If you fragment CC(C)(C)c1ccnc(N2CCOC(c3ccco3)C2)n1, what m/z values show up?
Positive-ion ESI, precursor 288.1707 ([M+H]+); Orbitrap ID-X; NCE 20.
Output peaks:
ProductMz	rel_int
178.134	0.16
206.129	0.35
220.145	0.06
288.171	1.00
